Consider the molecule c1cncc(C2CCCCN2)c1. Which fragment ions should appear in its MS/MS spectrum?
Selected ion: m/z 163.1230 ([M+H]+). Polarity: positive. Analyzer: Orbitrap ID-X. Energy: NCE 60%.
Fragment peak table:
Abundant [above 30% of base peak] | 65.0384 [C5H5+] 91.0541 [C7H7+] 92.0493 [C6H6N+] 93.0572 [C6H7N+] 94.0650 [C6H8N+] 117.0572 [C8H7N+] 118.0650 [C8H8N+] 130.0651 [C9H8N+]
